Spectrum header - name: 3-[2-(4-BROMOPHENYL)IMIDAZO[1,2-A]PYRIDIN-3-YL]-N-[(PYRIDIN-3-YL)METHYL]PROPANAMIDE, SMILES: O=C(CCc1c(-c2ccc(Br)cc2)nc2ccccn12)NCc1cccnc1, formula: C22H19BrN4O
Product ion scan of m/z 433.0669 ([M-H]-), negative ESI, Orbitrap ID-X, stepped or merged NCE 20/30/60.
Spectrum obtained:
strong (>30%): 78.9180 [Br-]
medium (5-30%): 324.9961 [C16H10BrN2O-] 299.0168 [C15H12BrN2-] 433.0648 [C22H18BrN4O-] 161.0711 [C9H9N2O-]
